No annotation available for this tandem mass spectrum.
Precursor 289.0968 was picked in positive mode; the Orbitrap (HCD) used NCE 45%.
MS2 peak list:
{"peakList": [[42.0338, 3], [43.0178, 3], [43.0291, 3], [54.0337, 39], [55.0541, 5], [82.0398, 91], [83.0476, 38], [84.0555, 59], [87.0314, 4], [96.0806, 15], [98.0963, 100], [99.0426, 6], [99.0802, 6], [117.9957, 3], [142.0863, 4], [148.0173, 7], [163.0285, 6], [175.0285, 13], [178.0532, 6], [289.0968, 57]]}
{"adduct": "[M+H]+", "precursor_ion": "C10H17N4O4S+", "formula": "C10H16N4O4S", "rdbe": "5", "groups": "carboxylic acid, sulfonamide, pyrrolidine", "smiles": "Cn1nncc1S(=O)(=O)N1CCC(C)(C)C1C(=O)O"}
